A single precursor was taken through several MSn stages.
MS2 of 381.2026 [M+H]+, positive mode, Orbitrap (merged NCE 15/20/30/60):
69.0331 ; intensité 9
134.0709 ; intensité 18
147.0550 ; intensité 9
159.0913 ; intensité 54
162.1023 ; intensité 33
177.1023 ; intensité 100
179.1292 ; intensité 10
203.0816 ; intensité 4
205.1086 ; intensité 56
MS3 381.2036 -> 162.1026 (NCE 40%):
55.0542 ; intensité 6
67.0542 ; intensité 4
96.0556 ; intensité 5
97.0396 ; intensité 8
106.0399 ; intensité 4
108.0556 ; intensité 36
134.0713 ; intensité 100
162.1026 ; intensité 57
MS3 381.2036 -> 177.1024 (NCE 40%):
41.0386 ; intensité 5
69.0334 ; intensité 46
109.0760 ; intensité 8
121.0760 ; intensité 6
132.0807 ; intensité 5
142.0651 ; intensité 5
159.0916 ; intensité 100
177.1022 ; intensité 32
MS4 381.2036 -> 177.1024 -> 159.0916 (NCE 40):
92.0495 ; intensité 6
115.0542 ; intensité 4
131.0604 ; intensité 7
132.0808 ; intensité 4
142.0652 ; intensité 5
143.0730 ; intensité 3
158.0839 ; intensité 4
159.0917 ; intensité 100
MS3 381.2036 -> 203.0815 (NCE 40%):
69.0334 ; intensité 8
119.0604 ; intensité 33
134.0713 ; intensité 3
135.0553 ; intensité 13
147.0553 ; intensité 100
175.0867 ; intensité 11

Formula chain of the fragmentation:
C20H25N6O2+ -(C11H13N3O2)-> C9H12N3+
C20H25N6O2+ -(C10H12N4O)-> C10H13N2O+ -(H2O)-> C10H11N2+
C20H25N6O2+ -(C9H14N4)-> C11H11N2O2+
Q: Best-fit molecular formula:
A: C20H24N6O2
Q: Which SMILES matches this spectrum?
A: O=C(Nc1ccccc1N1CCCC1=O)NC1CCCN(c2ncccn2)C1
